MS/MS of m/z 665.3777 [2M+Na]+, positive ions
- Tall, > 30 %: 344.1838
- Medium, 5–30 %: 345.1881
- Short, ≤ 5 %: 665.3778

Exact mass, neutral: 321.1940. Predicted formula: C18H27NO4. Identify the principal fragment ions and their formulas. 344.1838 C18H27NNaO4+. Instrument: Bruker timsTOF Pro 2. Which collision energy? stepped 20/40/60 eV. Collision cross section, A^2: 257.0.
